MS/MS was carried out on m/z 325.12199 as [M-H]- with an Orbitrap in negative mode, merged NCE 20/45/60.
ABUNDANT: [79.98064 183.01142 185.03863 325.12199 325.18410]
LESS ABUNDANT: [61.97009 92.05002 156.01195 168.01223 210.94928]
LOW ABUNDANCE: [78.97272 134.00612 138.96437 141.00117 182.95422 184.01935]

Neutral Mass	326.1300
Candidate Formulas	C16H15FN6O (+0.4 ppm), C15H22N2O4S (-2.3 ppm), C16H23O5P (+2.9 ppm), C14H20FN4O2P (-4.7 ppm); 26 CHNOPSFCl formulas within 5 ppm
Formula	C15H22N2O4S
Precursor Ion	C15H21N2O4S-
Fragments	185.03863 C7H9N2O2S-, 183.01142 C8H7O3S-, 168.01223 C7H6NO2S-, 156.01195 C6H6NO2S-, 141.00117 C6H5O2S-, 79.98064 H2NO2S-, 78.97272 HNO2S-, 61.97009 NOS-
Smiles	NS(=O)(=O)c1ccccc1CNC(=O)C(O)C1CCCCC1
